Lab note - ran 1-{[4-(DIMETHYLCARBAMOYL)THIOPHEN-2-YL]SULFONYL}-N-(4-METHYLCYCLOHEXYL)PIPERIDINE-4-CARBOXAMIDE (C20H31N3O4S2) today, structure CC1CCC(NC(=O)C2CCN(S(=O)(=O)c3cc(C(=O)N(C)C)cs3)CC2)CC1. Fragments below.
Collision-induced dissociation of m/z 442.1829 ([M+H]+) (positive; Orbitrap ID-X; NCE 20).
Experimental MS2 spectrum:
strong (>30%): 442.183 [C20H32N3O4S2+]
medium (5-30%): 287.142 [C13H23N2O3S+] 301.068 [C12H17N2O3S2+] 328.078 [C13H18N3O3S2+] 329.062 [C13H17N2O4S2+] 346.089 [C13H20N3O4S2+]
weak (<5%): 114.127 191.048 [C6H11N2O3S+]
